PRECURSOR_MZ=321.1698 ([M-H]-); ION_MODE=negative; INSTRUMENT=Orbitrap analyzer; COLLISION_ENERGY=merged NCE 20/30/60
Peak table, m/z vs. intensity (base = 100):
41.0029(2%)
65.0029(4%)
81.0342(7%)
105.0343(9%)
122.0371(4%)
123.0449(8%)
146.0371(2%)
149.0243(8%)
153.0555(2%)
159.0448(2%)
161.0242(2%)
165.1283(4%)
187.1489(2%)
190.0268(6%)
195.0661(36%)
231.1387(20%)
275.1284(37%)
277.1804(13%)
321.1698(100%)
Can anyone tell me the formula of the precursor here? C18H25O5-
What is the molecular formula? C18H26O5
Substructure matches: ester; ketone; phenol; benzene ring
Report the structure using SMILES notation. CCCCCCCC(=O)c1c(O)cc(O)cc1CC(=O)OCC
Substance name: Cytosporone b
What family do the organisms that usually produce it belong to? Diaporthaceae
